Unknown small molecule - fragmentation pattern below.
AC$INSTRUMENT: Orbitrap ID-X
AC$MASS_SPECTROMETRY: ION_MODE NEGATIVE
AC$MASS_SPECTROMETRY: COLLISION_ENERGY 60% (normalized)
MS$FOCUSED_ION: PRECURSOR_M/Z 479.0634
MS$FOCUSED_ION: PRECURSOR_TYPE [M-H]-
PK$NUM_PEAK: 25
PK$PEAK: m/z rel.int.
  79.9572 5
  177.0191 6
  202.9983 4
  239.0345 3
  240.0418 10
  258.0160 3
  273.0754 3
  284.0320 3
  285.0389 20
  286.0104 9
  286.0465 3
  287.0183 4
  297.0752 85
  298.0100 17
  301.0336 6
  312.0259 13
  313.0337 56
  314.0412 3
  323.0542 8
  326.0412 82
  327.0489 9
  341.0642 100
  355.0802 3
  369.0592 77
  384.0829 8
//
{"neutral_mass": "480.0726", "precursor_ion": "C21H19O11S-", "fragments": "369.0592 C19H13O8-; 341.0642 C18H13O7-; 240.0418 C14H8O4-", "formula": "C21H20O11S", "groups": "phenol, methoxy, sulfate ester, benzene ring", "smiles": "COc1c2c(c(O)c3c(=O)c4c(OC)c(OS(=O)(=O)O)ccc4oc13)C1CCCC(C)(O2)O1"}
